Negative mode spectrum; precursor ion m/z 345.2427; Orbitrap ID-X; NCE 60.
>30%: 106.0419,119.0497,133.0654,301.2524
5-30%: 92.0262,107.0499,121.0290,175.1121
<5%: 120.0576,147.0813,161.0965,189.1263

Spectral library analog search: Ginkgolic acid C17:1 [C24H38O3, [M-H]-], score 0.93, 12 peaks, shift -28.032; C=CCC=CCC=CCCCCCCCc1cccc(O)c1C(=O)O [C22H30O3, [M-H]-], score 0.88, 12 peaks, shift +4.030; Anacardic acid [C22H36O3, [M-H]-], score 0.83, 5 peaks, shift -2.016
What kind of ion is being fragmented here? [M-H]-
What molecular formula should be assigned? C22H34O3
Into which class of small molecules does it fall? Benzene and substituted derivatives / Benzoic acids and derivatives
Which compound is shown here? Ginkgolic acid
Report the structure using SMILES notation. CCCCCCC=CCCCCCCCc1cccc(O)c1C(=O)O
Primary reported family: Ginkgoaceae
